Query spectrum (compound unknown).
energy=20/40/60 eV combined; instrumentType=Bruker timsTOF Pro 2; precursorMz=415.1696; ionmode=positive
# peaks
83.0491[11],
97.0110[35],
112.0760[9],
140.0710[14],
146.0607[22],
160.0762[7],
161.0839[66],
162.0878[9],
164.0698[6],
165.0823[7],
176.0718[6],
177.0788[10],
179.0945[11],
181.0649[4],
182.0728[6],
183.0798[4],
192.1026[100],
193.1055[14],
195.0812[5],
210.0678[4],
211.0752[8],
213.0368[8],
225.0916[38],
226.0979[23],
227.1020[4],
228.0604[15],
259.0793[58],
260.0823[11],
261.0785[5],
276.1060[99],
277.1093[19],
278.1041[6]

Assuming [M+H]+, what neutral mass results? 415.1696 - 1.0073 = 414.1623 Da.
Even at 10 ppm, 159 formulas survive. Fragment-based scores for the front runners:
C20H20F2N6O2 +1.8 ppm, 87%
C13H28FN6O4PS +2.1 ppm, 94%
C22H26N2O4S +2.4 ppm, 96%
Chosen: C22H26N2O4S. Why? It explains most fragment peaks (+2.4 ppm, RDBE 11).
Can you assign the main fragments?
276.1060 C15H18NO2S+, loss of C7H9NO2
259.0793 C15H15O2S+, loss of C7H12N2O2
228.0604 C14H12OS+, loss of C8H15N2O3
192.1026 C11H14NO2+, loss of C11H13NO2S
179.0945 C10H13NO2+, loss of C12H14NO2S
161.0839 C10H11NO+, loss of C12H16NO3S
140.0710 C7H10NO2+, loss of C15H17NO2S
97.0110 C5H5S+, loss of C17H22N2O4
83.0491 C5H7O+, loss of C17H20N2O3S
Interpreted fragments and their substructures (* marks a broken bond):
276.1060 *N1CCc2cc(OC)c(OC)cc2C1c1cccs1
259.0793 *CCc1cc(OC)c(OC)cc1C(*)c1cccs1
192.1026 *C1c2cc(OC)c(OC)cc2CCN1*
140.0710 *C(=O)CNC(=O)C1CCC1
Confirmed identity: N-{2-[6,7-dimethoxy-1-(thiophen-2-yl)-1,2,3,4-tetrahydroisoquinolin-2-yl]-2-oxoethyl}cyclobutanecarboxamide, C22H26N2O4S, c1c2c(cc(OC)c1OC)C(c1cccs1)N(C(=O)CNC(=O)C1CCC1)CC2
